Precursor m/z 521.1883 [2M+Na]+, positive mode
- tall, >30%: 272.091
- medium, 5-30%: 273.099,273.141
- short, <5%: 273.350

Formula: C13H15NO4
Instrument: Bruker timsTOF Pro 2
Collision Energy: 20 eV
Ccs: 275.4
